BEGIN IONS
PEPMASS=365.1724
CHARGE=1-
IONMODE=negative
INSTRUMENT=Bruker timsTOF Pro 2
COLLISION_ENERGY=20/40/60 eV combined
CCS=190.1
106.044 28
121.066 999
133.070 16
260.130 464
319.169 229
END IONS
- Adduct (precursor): [M+HCOO]-
- What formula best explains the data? C17H24N2O4
- Tentative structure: CCc1ccc(OCC(=O)N2CCCC(O)(CC(N)=O)C2)cc1
